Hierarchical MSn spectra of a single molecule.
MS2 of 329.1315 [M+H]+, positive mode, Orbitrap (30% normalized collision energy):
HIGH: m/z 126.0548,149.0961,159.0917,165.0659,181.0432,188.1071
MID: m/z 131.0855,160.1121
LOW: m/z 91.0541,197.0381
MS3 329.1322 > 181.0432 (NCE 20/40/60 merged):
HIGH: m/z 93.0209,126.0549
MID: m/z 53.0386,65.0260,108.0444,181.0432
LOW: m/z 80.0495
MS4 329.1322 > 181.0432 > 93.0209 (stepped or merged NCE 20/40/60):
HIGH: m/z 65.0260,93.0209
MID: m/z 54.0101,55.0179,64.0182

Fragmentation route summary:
C18H21N2O2S+ -(C10H12O)-> C8H9N2OS+ -(C3H6NS)-> C5H3NO+
{"formula": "C18H20N2O2S", "class": "Benzenoids / Tetralins", "name": "Liranaftate", "smiles": "COc1cccc(N(C)C(=S)Oc2ccc3c(c2)CCCC3)n1"}
